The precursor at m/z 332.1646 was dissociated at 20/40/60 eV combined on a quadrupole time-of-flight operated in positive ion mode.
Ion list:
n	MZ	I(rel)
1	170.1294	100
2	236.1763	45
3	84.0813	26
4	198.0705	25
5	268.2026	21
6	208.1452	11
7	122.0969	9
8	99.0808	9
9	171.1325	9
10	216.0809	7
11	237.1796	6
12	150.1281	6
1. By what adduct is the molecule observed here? [M+H]+
2. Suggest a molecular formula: C14H25N3O4S
3. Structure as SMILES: COCC1(S(=O)(=O)N2CCCC(N3CCNC3=O)C2)CCC1
4. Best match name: 1-(1-{[1-(methoxymethyl)cyclobutyl]sulfonyl}piperidin-3-yl)imidazolidin-2-one
